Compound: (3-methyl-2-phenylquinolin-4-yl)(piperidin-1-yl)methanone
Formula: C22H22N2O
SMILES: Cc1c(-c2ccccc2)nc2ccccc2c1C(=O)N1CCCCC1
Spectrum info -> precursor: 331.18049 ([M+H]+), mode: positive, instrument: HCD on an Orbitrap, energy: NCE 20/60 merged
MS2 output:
331.18037 100 C22H23N2O+
220.11213 50 C16H14N+
217.08873 13 C16H11N+
218.09652 13 C16H12N+
246.09141 8 C17H12NO+
205.08869 2 C15H11N+
